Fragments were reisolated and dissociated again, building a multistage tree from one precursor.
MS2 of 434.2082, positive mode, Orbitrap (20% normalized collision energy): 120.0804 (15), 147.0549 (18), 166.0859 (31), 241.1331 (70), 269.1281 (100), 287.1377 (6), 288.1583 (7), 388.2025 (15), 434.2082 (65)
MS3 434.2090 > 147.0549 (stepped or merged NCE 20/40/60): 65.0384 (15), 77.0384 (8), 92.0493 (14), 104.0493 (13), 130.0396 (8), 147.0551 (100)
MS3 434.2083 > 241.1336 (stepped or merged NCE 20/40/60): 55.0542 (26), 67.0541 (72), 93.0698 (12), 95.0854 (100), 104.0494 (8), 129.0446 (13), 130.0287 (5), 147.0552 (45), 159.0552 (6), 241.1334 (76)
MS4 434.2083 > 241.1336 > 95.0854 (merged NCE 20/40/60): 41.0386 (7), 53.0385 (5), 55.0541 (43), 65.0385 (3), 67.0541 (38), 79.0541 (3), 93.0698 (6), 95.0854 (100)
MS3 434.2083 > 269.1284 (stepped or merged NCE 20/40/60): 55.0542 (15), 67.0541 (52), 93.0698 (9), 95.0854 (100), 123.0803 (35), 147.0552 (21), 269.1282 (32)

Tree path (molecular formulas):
C25H28N3O4+ -(C17H21NO3)-> C8H7N2O+
C25H28N3O4+ -(C10H11NO3)-> C15H17N2O+ -(C8H6N2O)-> C7H11+
C25H28N3O4+ -(C9H11NO2)-> C16H17N2O2+
ADDUCT	[M+H]+
FORMULA	C25H27N3O4
SMILES	O=C(NC(Cc1ccccc1)C(=O)O)C1CCC(Cn2cnc3ccccc3c2=O)CC1
